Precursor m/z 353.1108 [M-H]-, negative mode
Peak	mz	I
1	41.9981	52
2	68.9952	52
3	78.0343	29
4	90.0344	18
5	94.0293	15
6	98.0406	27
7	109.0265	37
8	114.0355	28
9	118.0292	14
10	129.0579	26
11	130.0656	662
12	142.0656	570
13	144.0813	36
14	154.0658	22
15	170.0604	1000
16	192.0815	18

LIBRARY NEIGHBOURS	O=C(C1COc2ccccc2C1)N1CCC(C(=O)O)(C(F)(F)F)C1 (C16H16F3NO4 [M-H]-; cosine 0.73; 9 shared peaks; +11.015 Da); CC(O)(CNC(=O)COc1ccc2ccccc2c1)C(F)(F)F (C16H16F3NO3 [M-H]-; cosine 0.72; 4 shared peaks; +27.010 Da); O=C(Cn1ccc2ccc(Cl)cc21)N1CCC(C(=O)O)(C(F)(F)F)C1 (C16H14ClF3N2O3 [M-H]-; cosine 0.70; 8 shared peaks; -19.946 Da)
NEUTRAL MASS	354.1191
FORMULA	C17H17F3N2O3
DIAGNOSTIC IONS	41.9981 = cyanate
NAME	1-[2-(2-methyl-1H-indol-1-yl)acetyl]-3-(trifluoromethyl)pyrrolidine-3-carboxylic acid
SMILES	Cc1cc2ccccc2n1CC(=O)N1CCC(C(=O)O)(C(F)(F)F)C1
INSTRUMENT	Orbitrap ID-X
COLLISION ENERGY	NCE 60
